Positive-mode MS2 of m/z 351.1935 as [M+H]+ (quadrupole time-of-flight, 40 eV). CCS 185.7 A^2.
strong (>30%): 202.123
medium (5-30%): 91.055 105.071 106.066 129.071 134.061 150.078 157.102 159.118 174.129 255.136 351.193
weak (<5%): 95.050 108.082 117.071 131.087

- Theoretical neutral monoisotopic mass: 350.1855
- What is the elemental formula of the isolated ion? C19H23N6O+
- Which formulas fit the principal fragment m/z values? 202.123 C13H16NO+; 174.129 C12H16N+; 150.078 C6H8N5+; 106.066 C7H8N+; 91.055 C7H7+
- m/z 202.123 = C13H16NO+
- What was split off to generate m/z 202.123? C6H7N5
- Any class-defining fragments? 91.055 = benzyl/tropylium
- Which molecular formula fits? C19H22N6O
- How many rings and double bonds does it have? 12
- Structural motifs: amide; benzene ring; pyrazole; pyrimidine
- Give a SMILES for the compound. c1(NC(=O)C2CCCC2)cccc(CNc2ncnc3nn(C)cc23)c1
- Name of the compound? N-{3-[({2-methyl-2H-pyrazolo[3,4-d]pyrimidin-4-yl}amino)methyl]phenyl}cyclopentanecarboxamide
